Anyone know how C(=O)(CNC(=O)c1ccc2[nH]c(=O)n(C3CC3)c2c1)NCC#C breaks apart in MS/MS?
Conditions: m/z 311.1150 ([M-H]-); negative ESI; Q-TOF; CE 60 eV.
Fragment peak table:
(117.046; 28) C7H5N2-
(132.033; 100) C7H4N2O-
(142.040; 28) C8H4N3-
(144.033; 89) C8H4N2O-
(145.040; 56) C8H5N2O-
(157.029; 43)
(170.036; 45) C9H4N3O-
(172.052; 21) C9H6N3O-
(172.064; 65) C10H8N2O-
(187.039; 15)
(188.047; 24) C9H6N3O2-
(200.047; 25) C10H6N3O2-
